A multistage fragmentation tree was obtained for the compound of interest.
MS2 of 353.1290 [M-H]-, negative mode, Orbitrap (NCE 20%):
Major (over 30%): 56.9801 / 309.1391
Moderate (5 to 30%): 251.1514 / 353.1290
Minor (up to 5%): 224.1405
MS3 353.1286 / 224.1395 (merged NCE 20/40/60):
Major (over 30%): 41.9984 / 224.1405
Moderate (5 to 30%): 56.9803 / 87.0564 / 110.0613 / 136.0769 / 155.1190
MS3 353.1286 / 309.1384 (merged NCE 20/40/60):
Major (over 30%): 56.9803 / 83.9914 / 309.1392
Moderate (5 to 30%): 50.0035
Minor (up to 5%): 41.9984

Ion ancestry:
C15H21N4O4S-, minus C4H3NO2S gives C11H18N3O2-
C15H21N4O4S-, minus CO2 gives C14H21N4O2S-
Formula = C15H22N4O4S
Smiles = CC(NC(=O)C1CCN(C(=O)N(C)C)CC1)c1ncc(C(=O)O)s1
